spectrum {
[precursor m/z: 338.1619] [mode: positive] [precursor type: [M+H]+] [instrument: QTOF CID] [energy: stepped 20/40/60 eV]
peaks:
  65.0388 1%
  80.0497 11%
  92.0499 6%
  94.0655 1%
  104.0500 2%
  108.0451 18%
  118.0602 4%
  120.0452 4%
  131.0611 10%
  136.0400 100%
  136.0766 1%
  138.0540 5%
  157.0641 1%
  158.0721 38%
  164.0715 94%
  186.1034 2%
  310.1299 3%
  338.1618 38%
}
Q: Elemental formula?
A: C18H19N5O2
Q: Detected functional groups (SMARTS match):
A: amide, pyridine, pyrazole
Q: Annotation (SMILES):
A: CCOc1nc(C)ccc1C(=O)NCc1cccnc1-n1cccn1
